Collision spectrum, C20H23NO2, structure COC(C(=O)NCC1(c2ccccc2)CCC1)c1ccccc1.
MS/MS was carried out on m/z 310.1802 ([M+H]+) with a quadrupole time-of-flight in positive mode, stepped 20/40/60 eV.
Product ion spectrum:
DOMINANT: 91.055 [C7H7+], 250.160 [C18H20N+]
INTERMEDIATE: 106.066 [C7H8N+], 145.102 [C11H13+], 167.087, 278.155 [C19H20NO+]
MINOR: 129.071 [C10H9+], 233.134
